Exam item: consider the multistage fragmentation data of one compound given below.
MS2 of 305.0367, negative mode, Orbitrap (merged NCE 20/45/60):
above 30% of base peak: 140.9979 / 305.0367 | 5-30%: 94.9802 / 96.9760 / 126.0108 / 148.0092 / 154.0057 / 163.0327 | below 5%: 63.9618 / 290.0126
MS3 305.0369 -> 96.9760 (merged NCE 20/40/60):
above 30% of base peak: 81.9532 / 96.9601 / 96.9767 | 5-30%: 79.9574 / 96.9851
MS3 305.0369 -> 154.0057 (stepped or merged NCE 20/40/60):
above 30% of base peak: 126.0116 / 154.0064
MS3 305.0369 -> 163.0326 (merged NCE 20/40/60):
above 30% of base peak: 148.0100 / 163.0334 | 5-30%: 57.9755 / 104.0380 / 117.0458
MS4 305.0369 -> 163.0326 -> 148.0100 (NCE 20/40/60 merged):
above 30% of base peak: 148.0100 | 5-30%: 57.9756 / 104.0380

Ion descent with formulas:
C11H14ClN2O4S- -(C4H9NO3S)-> C7H5ClNO-
ADDUCT	[M-H]-
FORMULA	C11H15ClN2O4S
SMILES	O=S(=O)(Nc1cc(Cl)ccc1OC)N1CCOCC1
NAME	N-(5-chloro-2-methoxyphenyl)-4-morpholinesulfonamide
